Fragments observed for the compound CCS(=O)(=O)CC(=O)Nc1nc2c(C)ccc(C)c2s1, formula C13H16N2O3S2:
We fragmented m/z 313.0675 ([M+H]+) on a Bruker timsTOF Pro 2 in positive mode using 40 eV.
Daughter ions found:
[179.0644]=1.000 [C9H11N2S+] [178.0567]=0.861 [C9H10N2S+] [205.0437]=0.266 [C10H9N2OS+] [180.0622]=0.179 [163.0332]=0.102 [C8H7N2S+]
[164.0403]=0.092 [C8H8N2S+] [177.0544]=0.082 [181.0611]=0.064 [191.0645]=0.050 [C10H11N2S+] [119.0735]=0.030
[152.0536]=0.024 [137.0424]=0.022
CCS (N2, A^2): 168.1
